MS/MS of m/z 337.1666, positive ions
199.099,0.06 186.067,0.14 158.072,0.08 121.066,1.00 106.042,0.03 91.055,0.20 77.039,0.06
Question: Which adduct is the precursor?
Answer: [M+H]+
Question: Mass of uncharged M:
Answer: 336.1586
Question: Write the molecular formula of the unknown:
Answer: C19H20N4O2
Question: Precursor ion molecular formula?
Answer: C19H21N4O2+
Question: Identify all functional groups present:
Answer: amide, methoxy, benzene ring
Question: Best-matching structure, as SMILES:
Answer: c1cc(-c2ncn(C)n2)ccc1C(=O)N(C)Cc1cccc(OC)c1
Question: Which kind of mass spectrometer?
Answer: Bruker timsTOF Pro 2
Question: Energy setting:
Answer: 40 eV
Question: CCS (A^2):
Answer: 187.2
